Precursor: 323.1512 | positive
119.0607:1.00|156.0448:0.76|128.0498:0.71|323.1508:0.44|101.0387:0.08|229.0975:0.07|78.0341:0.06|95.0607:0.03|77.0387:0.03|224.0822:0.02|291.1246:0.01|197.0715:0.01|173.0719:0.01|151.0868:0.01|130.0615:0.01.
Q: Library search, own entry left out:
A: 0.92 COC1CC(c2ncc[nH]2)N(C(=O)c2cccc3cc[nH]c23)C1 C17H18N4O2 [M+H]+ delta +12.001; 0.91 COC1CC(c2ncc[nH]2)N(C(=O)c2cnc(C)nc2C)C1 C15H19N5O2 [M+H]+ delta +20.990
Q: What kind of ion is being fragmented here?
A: [M+H]+
Q: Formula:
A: C18H18N4O2
Q: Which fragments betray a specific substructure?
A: 77.0387 = phenyl
Q: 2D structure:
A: COC1CC(c2ncc[nH]2)N(C(=O)c2ccc3ncccc3c2)C1
Q: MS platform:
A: Bruker timsTOF Pro 2
Q: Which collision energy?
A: 20/40/60 eV combined
Q: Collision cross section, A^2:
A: 179.1
